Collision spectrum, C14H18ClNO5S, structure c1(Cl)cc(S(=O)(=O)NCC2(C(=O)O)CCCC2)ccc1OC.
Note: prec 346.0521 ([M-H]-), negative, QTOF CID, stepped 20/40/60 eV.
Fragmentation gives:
large, >30%:
219.9838,346.0518
medium, 5-30%:
140.9988,204.9609
